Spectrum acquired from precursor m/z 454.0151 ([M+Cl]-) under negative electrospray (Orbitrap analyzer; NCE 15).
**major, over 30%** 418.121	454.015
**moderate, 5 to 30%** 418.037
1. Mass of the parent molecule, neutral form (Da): 419.0473
2. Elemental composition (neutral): C16H19Cl2N3O4S
